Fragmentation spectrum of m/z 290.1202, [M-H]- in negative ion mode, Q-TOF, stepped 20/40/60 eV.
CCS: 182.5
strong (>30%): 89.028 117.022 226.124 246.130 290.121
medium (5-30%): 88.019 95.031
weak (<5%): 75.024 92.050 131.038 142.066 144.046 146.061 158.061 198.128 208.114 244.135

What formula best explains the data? C16H18FNO3. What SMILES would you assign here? c1cc(C(=O)O)cc(F)c1C(=O)NCCCC1C=CCC1. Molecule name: 4-{[3-(cyclopent-2-en-1-yl)propyl]carbamoyl}-3-fluorobenzoic acid.
